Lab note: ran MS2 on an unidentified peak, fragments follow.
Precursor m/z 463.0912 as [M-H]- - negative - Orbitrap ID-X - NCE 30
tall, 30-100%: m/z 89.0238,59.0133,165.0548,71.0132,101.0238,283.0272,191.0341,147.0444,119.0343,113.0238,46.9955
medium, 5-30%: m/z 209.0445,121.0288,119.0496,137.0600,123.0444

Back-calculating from [M-H]-, 463.0912 + 1.0073 yields a neutral mass of 464.0985 Da.
A 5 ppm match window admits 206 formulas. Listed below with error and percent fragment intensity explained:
C19H23ClF2N2O5S +0.1 ppm, 100%
C20H21FN4O4S2 -0.8 ppm, 100%
C18H24O12S -0.8 ppm, 100%
Tied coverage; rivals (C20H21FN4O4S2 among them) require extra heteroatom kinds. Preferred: C18H24O12S, -0.8 ppm, RDBE 7.
Fragments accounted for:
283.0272 C12H11O6S-, loss of a hexose (C6H12O6)
191.0341 C10H7O4-, loss of C8H16O8S
165.0548 C9H9O3-, loss of C9H14O9S
147.0444 C9H7O2-, loss of C9H16O10S
119.0343 C4H7O4-, loss of C14H16O8S
101.0238 C4H5O3-, loss of C14H18O9S
89.0238 C3H5O3-, loss of C15H18O9S
71.0132 C3H3O2-, loss of C15H20O10S
59.0133 C2H3O2-, loss of C16H20O10S; acetate or sugar cross-ring ion
Rough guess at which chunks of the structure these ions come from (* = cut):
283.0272 *C1OC=C(C(=O)O)C2C(O)C=C(COC(=O)SC)C12
191.0341 *CC1=CC(O)C2C(C(=O)O)=COC(*)C12
119.0343 *OC(CO)C(O)C(*)O
101.0238 *C(O)C(O)C(*)CO
Natural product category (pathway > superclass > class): Terpenoids / Monoterpenoids
Reported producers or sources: Paederia scandens, Paederia foetida, Saprosma scortechinii
Identified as paederosidic acid (C18H24O12S); SMILES: CSC(=O)OCC1=CC(O)C2C(C(=O)O)=COC(OC3OC(CO)C(O)C(O)C3O)C12
